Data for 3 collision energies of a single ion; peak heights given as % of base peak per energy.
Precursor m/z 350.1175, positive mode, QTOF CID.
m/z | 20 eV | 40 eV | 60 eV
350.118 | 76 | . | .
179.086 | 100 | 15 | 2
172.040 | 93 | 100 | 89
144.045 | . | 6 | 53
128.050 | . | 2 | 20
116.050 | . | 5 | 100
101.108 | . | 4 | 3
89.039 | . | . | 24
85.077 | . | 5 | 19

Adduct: [M+H]+
Fragments: 172.040 C10H6NO2+; 144.045 C9H6NO+; 128.050 C9H6N+; 116.050 C8H6N+
Formula: C16H19N3O4S
Smiles: CC1CN(C(=O)c2c[nH]c3ccccc3c2=O)CCN1S(C)(=O)=O
